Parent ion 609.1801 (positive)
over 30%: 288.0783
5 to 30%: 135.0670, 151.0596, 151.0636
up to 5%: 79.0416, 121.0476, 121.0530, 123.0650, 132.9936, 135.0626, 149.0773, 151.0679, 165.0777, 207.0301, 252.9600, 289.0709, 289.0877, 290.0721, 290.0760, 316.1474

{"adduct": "[2M+Na]+", "neutral_mass": "293.0946", "formula": "C12H15N5O2S", "groups": "amide; morpholine; thiophene", "smiles": "CC1CN(C(=O)Cn2nnc(-c3cccs3)n2)CCO1", "instrument": "Bruker timsTOF Pro 2", "collision_energy": "60 eV", "ccs": "236.9"}
